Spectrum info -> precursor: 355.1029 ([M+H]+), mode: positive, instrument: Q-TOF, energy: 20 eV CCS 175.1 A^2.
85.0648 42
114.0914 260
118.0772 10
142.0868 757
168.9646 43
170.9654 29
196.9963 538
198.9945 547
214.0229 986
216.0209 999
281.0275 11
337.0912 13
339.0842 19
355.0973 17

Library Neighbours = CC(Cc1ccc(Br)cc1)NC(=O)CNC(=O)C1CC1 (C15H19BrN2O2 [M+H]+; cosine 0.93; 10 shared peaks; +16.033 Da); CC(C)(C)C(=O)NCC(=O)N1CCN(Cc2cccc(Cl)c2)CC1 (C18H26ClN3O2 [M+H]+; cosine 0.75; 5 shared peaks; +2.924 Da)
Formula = C16H23BrN2O2
Fragments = 214.0229 C9H13BrN+; 196.9963 C9H10Br+; 142.0868 C7H12NO2+
Smiles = CC(Cc1ccc(Br)cc1)NC(=O)CNC(=O)C(C)(C)C
Name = N-({[1-(4-bromophenyl)propan-2-yl]carbamoyl}methyl)-2,2-dimethylpropanamide
